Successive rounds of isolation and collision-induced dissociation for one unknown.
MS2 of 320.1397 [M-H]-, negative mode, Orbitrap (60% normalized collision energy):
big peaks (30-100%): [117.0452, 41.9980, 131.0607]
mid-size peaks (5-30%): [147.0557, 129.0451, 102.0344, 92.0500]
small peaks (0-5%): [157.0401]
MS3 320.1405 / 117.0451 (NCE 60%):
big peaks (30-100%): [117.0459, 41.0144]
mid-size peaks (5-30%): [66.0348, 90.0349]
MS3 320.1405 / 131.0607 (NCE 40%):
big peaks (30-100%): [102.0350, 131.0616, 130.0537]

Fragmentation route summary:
C19H18N3O2-, minus C12H13NO2 gives C7H5N2-
C19H18N3O2-, minus C11H11NO2 gives C8H7N2-
Q: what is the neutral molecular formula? C19H19N3O2
Tentative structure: O=C(Cn1cnc2ccccc21)NCC1Cc2ccccc2CO1
